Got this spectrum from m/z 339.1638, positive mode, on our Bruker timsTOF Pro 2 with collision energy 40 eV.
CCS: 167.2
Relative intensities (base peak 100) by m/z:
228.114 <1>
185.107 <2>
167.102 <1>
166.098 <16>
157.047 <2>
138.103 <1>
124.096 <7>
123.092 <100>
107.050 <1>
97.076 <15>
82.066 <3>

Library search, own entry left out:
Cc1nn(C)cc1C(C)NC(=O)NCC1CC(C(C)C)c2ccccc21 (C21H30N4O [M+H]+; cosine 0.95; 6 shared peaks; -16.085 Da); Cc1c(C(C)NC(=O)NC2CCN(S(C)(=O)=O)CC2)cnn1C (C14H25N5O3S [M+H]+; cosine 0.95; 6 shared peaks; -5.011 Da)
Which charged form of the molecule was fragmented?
[M+H]+
Neutral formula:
C16H20F2N4O2
Exercise: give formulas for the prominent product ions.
166.098 C8H12N3O+; 123.092 C7H11N2+; 97.076 C5H9N2+
Which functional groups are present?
urea, benzene ring, pyrazole
Translate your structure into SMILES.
Cc1nn(C)cc1C(C)NC(=O)NCc1ccc(OC(F)F)cc1
